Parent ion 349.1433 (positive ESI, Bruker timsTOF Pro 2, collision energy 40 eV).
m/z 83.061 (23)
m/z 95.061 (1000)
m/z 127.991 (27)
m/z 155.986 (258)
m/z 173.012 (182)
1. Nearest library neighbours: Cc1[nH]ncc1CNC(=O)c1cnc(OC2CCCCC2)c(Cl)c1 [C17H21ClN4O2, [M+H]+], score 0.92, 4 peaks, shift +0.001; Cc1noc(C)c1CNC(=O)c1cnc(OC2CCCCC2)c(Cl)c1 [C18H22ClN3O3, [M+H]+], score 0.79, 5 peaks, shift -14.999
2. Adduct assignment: [M+H]+
3. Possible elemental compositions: C14H24N2O6S (+1.5 ppm), C17H21ClN4O2 (+2.1 ppm), C17H20F4O3 (+3.3 ppm), C23H16N4 (-4.2 ppm); 83 CHNOPSFCl formulas within 10 ppm
4. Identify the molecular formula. C17H21ClN4O2
5. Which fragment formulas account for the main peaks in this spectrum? 173.012 C6H6ClN2O2+; 155.986 C6H3ClNO2+; 95.061 C5H7N2+
6. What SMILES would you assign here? C1CCCCC1Oc1ncc(C(=O)NCc2nc[nH]c2C)cc1Cl
